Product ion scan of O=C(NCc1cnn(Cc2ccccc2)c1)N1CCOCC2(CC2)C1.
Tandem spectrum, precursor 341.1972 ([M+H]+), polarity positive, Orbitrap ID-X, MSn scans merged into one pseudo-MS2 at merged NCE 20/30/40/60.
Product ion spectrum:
|n|m/z|relative abundance|annotation|
|---|---|---|---|
|1|91.0541|100|C7H7+|
|2|65.0385|41|C5H5+|
|3|128.1067|22|C7H14NO+|
|4|171.0916|19|C11H11N2+|
|5|174.0661|10|C9H8N3O+|
|6|159.0915|9|C10H11N2+|
|7|44.0495|6|C2H6N+|
|8|63.0228|5|C5H3+|
|9|81.0446|5|C4H5N2+|
|10|51.0229|5|C4H3+|
|11|100.0755|4|C5H10NO+|
|12|67.0541|4|C5H7+|
|13|45.0335|4|C2H5O+|
|14|42.0338|3|C2H4N+|
|15|56.0494|3|C3H6N+|
|16|41.0386|3|C3H5+|
